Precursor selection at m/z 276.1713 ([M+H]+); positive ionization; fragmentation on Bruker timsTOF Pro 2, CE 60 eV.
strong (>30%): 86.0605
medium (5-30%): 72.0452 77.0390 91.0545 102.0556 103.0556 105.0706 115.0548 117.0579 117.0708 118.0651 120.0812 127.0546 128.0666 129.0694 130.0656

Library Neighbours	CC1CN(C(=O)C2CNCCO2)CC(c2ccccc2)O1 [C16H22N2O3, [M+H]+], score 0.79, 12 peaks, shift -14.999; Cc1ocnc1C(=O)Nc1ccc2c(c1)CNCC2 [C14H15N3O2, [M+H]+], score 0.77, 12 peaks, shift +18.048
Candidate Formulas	C15H21N3O2 (+2.3 ppm), C10H22ClN7 (+5.5 ppm), C12H25N3O2S (-9.9 ppm); 9 CHNOPSFCl formulas within 10 ppm
Formula	C15H21N3O2
Precursor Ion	C15H22N3O2+
Diagnostic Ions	91.0545 = benzyl/tropylium; 77.0390 = phenyl
Smiles	N1CCOC(C(=O)N2CCNCC2c2ccccc2)C1
